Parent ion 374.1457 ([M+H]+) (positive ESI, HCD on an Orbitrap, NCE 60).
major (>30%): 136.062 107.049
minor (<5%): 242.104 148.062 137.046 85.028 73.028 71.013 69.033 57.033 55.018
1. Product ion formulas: 148.062 C6H6N5+, 136.062 C5H6N5+, 107.049 C7H7O+
2. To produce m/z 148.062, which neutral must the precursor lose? C11H14O5
3. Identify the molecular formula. C17H19N5O5
4. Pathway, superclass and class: Carbohydrates > Nucleosides
5. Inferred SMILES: OCC1OC(n2cnc3c(NCc4ccc(O)cc4)ncnc32)C(O)C1O
6. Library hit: N6-(4-Hydroxybenzyl)-adenosine
7. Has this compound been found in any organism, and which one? Solanum lycopersicum, Gastrodia elata
